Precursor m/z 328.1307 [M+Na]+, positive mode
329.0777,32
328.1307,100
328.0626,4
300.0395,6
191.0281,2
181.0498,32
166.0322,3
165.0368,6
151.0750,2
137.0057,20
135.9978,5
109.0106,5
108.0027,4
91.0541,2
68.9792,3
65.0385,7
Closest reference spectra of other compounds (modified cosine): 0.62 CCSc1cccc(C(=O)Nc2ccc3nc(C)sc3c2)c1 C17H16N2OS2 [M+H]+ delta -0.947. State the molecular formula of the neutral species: C20H19NO2. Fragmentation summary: 181.0498 C10H8NNaO+. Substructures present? ketone; benzene ring; pyridine. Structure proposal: Cc1ccc2cccc(OCC(=O)c3ccc(C)c(C)c3)c2n1. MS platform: Orbitrap ID-X, MSn scans merged into one pseudo-MS2. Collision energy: merged NCE 20/40/45/60.
